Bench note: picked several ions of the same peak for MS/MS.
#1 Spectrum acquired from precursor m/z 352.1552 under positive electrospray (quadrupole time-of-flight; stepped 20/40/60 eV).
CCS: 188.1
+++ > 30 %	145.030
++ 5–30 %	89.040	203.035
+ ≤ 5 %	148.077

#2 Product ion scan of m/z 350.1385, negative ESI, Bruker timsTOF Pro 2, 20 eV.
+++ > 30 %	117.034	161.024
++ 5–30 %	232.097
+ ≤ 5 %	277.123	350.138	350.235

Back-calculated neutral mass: 351.1479 from 352.1552 as [M+H]+; 351.1458 from 350.1385 as [M-H]-.
Formula	C21H21NO4
Fragments	from the [M+H]+ precursor, 203.035 C11H7O4+, 145.030 C9H5O2+, 89.040 C7H5+
Smiles	Cc1cccc(C(C)C)c1NC(=O)COC(=O)c1cc2ccccc2o1
